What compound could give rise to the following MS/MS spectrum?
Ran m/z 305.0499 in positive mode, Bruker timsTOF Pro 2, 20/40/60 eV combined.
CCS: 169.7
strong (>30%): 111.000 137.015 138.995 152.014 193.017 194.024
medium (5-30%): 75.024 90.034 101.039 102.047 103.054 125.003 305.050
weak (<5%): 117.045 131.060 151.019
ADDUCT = [M+H]+
FORMULA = C15H10ClFN2O2
SMILES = Fc1ccccc1OCc1nnc(-c2cccc(Cl)c2)o1
